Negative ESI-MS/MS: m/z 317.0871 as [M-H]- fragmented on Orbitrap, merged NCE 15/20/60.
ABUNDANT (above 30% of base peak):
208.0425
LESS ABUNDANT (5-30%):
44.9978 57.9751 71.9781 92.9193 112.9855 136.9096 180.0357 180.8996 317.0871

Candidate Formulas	C8H19ClN4O7 (+0.5 ppm), C18H14N4S (+1.4 ppm), C11H20F2O6S (-1.5 ppm), C15H15FN4OS (-2.1 ppm); 34 CHNOPSFCl formulas within 5 ppm
Formula	C15H15FN4OS
Smiles	CCCc1cc(=O)nc2[nH]nc(SCc3ccccc3F)n12
